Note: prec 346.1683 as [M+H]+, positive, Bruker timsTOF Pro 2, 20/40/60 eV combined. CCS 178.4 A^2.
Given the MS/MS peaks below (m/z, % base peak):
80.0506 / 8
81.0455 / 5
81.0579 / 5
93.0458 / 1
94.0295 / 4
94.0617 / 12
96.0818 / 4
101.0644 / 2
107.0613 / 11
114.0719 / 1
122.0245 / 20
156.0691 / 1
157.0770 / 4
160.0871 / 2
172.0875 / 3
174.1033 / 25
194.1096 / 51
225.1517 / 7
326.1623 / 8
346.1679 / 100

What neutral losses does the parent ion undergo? FH (hydrogen fluoride) to 326.1623
Write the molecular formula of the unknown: C17H20FN5O2
Inferred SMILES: CN(CC1CC(F)CN1Cc1ncccn1)C(=O)c1ccc(O)nc1
